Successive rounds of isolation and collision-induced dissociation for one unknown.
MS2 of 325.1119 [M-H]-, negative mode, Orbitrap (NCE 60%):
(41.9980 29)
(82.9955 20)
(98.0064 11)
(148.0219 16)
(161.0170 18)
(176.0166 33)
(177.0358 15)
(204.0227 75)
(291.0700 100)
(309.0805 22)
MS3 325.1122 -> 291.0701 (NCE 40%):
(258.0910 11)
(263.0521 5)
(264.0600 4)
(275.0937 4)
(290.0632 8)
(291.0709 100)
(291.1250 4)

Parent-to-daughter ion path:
C17H17N4OS- -(CH6O)-> C16H11N4S-
So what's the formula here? C17H18N4OS
Deduced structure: Cc1sc(-c2ccn[nH]2)cc1NC(=O)c1cccc(N(C)C)c1
Identity: 3-(DIMETHYLAMINO)-N-[2-METHYL-5-(1H-PYRAZOL-5-YL)THIOPHEN-3-YL]BENZAMIDE
